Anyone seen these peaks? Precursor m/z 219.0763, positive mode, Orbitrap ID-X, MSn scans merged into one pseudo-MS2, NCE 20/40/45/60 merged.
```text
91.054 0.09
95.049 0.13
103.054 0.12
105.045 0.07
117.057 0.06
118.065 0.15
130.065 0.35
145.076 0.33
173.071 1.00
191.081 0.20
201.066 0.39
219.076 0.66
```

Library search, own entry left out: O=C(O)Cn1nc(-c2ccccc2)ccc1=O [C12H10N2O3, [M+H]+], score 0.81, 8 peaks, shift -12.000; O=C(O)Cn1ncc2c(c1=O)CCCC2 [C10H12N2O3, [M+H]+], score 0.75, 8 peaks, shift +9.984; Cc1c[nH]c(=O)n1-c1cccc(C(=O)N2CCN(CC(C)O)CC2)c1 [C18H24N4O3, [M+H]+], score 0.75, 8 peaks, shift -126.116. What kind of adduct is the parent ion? [M+H]+. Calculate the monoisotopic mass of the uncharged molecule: 218.0691. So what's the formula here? C11H10N2O3. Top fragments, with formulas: 201.066 C11H9N2O2+, 191.081 C10H11N2O2+, 173.071 C10H9N2O+, 145.076 C9H9N2+, 95.049 C6H7O+. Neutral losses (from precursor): H2O (water) to 201.066, CO (carbon monoxide) to 191.081, CH2O2 (formic acid (or H2O + CO)) to 173.071. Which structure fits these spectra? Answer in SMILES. Cc1c[nH]c(=O)n1-c1cccc(C(=O)O)c1.
